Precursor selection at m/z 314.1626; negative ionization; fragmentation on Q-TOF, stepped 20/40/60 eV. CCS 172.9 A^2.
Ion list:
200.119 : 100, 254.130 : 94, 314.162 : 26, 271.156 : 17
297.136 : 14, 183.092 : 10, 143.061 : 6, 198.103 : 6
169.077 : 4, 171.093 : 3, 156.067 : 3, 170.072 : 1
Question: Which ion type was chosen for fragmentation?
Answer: [M-H]-
Question: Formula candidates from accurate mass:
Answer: C16H21N5O2 (+1.1 ppm), C11H24F3N5S (-1.8 ppm), C10H23F2N5O4 (-6.1 ppm), C9H26FN7S2 (+7.5 ppm); 24 CHNOPSFCl formulas within 10 ppm
Question: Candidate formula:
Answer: C16H21N5O2
Question: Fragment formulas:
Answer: 297.136 C16H17N4O2-, 271.156 C15H19N4O-, 254.130 C15H16N3O-, 200.119 C12H14N3-, 198.103 C12H12N3-, 183.092 C12H11N2-, 169.077 C11H9N2-, 143.061 C9H7N2-
Question: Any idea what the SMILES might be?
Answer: C(N)(=O)NCCC(=O)N1CCC(c2nc3ccccc3[nH]2)CC1
